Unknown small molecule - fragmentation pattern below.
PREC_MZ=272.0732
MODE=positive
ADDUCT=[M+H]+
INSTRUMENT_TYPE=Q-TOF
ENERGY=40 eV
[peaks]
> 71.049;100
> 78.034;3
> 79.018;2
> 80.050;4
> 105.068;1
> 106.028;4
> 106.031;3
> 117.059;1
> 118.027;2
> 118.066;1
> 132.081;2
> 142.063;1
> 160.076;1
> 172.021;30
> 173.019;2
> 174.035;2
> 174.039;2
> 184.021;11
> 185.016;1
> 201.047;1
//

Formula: C12H11F2NO4
Smiles: c1(NC(=O)C2CCCO2)ccc2c(c1)OC(F)(F)O2
